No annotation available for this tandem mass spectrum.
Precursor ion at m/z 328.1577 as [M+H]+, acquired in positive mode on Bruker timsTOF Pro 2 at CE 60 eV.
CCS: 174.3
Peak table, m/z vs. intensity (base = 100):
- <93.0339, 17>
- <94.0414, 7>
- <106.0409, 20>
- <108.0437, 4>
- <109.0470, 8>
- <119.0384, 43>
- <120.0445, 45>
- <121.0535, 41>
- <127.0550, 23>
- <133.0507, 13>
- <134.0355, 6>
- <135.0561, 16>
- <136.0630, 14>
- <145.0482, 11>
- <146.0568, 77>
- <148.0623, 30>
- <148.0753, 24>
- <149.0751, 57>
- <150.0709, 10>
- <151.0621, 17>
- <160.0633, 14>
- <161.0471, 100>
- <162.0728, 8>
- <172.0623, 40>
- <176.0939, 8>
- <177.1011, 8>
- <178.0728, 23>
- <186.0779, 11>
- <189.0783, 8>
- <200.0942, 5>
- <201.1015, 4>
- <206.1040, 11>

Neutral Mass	327.1495
Precursor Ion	C17H19FN5O+
Fragments	178.0728 C7H8N5O+; 161.0471 C7H5N4O+; 149.0751 C10H10F+; 148.0753 C9H10NO+; 148.0623 C6H6N5+
Diagnostic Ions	109.0470 = fluorobenzyl
Formula	C17H18FN5O
Rdbe	11
Groups	alcohol; benzene ring; pyrrolidine; imidazole; pyrimidine; aryl fluoride
Smiles	CCn1cnc2c(N3CC(O)CC3c3ccc(F)cc3)ncnc21
